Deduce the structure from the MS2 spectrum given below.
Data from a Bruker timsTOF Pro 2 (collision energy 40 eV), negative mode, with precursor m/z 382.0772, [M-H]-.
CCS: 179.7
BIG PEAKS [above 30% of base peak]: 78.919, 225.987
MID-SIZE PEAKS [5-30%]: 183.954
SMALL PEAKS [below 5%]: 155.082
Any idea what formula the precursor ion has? C16H21BrN3O3-
List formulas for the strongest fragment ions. 225.987 C9H9BrNO-, 78.919 Br-
Diagnostic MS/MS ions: 78.919 = bromide
Assigned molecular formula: C16H22BrN3O3
Which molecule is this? (2S)-2-[(8-bromo-2,3,4,5-tetrahydro-1,4-benzoxazepine-4-carbonyl)amino]-N,3-dimethylbutanamide
Give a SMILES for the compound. C(=O)(NC(C(=O)NC)C(C)C)N1CCOc2cc(Br)ccc2C1
